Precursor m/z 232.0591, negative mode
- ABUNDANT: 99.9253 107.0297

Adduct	[M-H]-
Formula	C10H10F3NO2
Fragments	107.0297 C7H4F-
Groups	carboxylic acid, primary amine, benzene ring, trifluoromethyl
Smiles	CC(N)(C(=O)O)c1cccc(C(F)(F)F)c1
Instrument	Orbitrap ID-X
Collision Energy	NCE 60
